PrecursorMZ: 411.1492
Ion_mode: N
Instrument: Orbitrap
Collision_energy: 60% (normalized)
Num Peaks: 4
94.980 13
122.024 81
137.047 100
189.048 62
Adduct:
[M-H]-
Formula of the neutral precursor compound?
C21H24N4O3S
Please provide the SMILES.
COc1cccc(NC(=O)NCCn2nc(-c3ccsc3)cc2C2CC2)c1OC
